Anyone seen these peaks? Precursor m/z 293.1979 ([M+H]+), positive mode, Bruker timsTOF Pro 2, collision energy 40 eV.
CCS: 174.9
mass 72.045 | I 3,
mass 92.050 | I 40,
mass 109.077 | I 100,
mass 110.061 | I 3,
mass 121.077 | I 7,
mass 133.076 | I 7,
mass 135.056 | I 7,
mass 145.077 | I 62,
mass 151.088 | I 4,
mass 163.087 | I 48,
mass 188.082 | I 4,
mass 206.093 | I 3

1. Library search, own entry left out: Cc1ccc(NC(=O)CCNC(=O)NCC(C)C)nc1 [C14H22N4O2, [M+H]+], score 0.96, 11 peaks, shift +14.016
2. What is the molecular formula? C15H24N4O2
3. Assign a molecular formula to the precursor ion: C15H25N4O2+
4. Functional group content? amide, urea, pyridine
5. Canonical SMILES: Cc1ccc(NC(=O)CCNC(=O)NC(C)C(C)C)nc1
